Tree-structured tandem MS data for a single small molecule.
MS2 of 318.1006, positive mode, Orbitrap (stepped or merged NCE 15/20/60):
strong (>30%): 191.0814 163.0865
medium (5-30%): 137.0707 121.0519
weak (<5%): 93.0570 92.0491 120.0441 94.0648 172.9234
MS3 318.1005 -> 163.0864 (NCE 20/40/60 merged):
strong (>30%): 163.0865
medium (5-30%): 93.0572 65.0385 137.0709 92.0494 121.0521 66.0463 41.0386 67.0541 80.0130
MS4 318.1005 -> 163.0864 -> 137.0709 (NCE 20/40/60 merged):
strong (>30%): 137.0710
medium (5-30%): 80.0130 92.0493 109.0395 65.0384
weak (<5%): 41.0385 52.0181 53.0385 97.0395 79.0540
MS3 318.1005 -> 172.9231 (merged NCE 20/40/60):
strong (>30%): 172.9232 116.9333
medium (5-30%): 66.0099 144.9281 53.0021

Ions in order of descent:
C16H17ClN3O2+ -(C7H6ClNO)-> C9H11N2O+ -(C2H2)-> C7H9N2O+
{"adduct": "[M+H]+", "formula": "C16H16ClN3O2", "smiles": "CC(C(=O)Nc1ccccc1Cl)n1nc(C2CC2)ccc1=O"}
